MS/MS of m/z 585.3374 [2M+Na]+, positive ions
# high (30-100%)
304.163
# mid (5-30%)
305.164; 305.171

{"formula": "C14H23N3O3", "fragments": "304.163 C14H23N3NaO3+", "instrument": "Bruker timsTOF Pro 2", "collision_energy": "40 eV", "ccs": "253.6"}
